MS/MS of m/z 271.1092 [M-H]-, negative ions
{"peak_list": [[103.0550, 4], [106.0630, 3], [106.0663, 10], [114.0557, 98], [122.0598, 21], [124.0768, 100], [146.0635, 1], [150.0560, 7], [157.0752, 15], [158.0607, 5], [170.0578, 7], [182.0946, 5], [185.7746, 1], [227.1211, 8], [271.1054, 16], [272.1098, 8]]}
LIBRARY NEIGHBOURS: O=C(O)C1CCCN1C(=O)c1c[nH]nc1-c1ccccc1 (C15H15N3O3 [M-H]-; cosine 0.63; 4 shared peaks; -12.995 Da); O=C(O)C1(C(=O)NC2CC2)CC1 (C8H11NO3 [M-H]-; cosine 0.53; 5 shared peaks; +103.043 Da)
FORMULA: C15H16N2O3
PRECURSOR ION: C15H15N2O3-
FRAGMENTS: 157.0752 C10H9N2-; 122.0598 C7H8NO-; 114.0557 C5H8NO2-
SMILES: O=C(O)C1CCCN1Cc1cc(-c2ccccc2)no1
INSTRUMENT: Bruker timsTOF Pro 2
COLLISION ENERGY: 20 eV
CCS: 178.6
